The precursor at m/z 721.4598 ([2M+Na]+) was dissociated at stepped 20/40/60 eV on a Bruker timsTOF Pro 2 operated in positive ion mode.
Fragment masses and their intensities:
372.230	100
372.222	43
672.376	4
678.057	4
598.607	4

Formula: C19H31N3O3
Precursor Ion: C38H62N6NaO6+
